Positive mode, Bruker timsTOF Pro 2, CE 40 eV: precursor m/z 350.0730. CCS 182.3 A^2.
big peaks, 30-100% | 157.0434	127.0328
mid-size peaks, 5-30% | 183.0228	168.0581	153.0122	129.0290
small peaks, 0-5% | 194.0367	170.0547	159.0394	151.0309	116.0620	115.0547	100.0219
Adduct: [M+H]+
Candidate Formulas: C10H15ClF3N3O5 (+1.4 ppm), C16H16ClN3O2S (+1.6 ppm), C10H12FN5O8 (-3.6 ppm), C9H16ClF3N5O2P (-7.2 ppm); 104 CHNOPSFCl formulas within 10 ppm
Formula: C16H16ClN3O2S
Rdbe: 10
Smiles: O=C(Nc1nc2c(s1)COCC2)NC1(c2cccc(Cl)c2)CC1
